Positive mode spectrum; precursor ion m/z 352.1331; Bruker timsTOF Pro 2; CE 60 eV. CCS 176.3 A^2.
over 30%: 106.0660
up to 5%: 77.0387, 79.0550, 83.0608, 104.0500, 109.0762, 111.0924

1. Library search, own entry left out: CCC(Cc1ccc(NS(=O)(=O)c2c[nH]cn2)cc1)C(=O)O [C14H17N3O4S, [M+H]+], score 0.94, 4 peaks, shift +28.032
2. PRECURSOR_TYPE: [M+H]+
3. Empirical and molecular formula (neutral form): C16H21N3O4S
4. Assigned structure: Cc1nc(S(=O)(=O)Nc2ccc(CC(C)C(=O)O)cc2)cn1CC
